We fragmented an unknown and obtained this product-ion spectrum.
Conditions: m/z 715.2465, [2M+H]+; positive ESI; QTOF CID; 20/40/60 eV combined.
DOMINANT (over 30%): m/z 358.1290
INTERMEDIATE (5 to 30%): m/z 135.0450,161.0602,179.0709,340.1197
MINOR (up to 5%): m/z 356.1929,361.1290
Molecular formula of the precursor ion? C38H39N2O12+. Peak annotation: 358.1290 C19H20NO6+, 340.1197 C19H18NO5+, 135.0450 C8H7O2+. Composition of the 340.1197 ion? C19H18NO5+. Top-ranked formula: C19H19NO6. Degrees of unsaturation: 11. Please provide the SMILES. COc1cc(C(=O)O)ccc1CCNC(=O)C1COc2ccccc2O1.
